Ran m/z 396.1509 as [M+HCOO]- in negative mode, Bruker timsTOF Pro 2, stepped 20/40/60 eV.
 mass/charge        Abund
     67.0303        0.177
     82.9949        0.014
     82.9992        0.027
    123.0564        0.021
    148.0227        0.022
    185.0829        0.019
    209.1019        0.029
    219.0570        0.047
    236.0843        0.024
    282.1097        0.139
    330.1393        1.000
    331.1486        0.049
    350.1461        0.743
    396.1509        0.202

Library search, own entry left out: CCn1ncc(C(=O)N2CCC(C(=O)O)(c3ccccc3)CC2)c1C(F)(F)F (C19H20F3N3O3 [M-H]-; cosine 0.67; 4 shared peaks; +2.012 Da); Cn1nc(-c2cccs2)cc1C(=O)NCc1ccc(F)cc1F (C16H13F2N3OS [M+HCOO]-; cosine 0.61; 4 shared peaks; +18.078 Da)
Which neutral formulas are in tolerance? C15H24ClF2N3O2 (+0.5 ppm), C16H22FN5OS (-0.6 ppm), C15H23F2NO6 (+9.5 ppm); 52 CHNOPSFCl formulas within 10 ppm
What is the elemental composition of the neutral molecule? C16H22FN5OS
Note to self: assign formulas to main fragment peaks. 350.1461 C16H21FN5OS-; 330.1393 C16H20N5OS-; 282.1097 C13H17FN3OS-; 67.0303 C3H3N2-
Which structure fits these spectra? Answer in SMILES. O=C(NCCn1ccnc1)NCC1CC(F)CN1Cc1cccs1
